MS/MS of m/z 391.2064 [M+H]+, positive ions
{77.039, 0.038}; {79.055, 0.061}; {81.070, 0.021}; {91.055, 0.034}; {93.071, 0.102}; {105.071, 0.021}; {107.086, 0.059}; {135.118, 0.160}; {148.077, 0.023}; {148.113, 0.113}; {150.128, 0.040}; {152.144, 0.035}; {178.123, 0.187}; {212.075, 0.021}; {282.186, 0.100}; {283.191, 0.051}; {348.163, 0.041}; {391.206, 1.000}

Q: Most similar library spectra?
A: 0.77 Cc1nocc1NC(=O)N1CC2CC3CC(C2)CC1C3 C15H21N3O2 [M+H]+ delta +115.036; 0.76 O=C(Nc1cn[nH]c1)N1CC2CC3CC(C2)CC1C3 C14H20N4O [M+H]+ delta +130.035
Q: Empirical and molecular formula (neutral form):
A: C21H30N2O3S
Q: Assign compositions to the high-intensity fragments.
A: 348.163 C19H26NO3S+; 282.186 C19H24NO+; 178.123 C11H16NO+; 148.113 C10H14N+; 135.118 C10H15+; 107.086 C8H11+; 93.071 C7H9+; 79.055 C6H7+
Q: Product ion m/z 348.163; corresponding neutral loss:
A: C2H5N
Q: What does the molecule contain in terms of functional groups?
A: amide; sulfonamide; benzene ring
Q: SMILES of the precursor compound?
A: C12CC3CC(C1)CN(C(=O)C(C)c1ccc(S(=O)(=O)N(C)C)cc1)C(C2)C3
Q: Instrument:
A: Bruker timsTOF Pro 2
Q: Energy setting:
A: 20/40/60 eV combined
Q: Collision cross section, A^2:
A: 200.4
